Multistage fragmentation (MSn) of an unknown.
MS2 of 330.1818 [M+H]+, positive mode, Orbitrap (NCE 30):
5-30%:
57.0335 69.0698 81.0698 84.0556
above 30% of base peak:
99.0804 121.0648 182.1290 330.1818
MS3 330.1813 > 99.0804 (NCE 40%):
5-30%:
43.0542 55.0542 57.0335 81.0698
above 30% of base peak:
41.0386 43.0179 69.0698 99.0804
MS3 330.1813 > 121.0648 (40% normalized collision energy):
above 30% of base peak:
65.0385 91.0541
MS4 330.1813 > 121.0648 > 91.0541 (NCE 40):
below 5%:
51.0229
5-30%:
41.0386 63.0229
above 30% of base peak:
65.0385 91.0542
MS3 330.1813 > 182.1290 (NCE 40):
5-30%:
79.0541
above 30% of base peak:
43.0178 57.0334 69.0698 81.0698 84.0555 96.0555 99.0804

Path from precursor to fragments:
C18H24N3O3+ -(C12H13N3O2)-> C6H11O+
C18H24N3O3+ -(C10H15N3O2)-> C8H9O+ -(CH2O)-> C7H7+
C18H24N3O3+ -(C9H8O2)-> C9H16N3O+
Q: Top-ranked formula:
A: C18H23N3O3
Q: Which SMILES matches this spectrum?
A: COc1ccccc1CC(=O)Nc1cnn(CC2CCOCC2)c1
